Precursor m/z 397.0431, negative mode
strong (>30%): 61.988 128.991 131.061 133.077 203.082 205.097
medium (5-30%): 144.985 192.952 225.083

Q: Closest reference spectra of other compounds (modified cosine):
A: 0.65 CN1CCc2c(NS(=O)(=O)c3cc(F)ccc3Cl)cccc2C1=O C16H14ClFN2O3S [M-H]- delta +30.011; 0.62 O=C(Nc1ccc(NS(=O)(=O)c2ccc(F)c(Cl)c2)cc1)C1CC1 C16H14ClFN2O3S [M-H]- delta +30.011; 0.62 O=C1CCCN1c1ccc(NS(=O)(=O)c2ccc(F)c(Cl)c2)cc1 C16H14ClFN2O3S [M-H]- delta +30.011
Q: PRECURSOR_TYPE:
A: [M-H]-
Q: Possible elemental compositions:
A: C17H16ClFN2O4S (+0.1 ppm), C10H15F4N2O8P (+0.4 ppm), C13H19Cl2F3O6 (-1.8 ppm), C16H15ClN2O8 (-3.3 ppm); 125 CHNOPSFCl formulas within 5 ppm
Q: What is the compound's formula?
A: C17H16ClFN2O4S
Q: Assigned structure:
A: COCC(=O)N1CCc2c(NS(=O)(=O)c3cc(F)ccc3Cl)cccc21
Q: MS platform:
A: Orbitrap ID-X
Q: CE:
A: 60% (normalized)
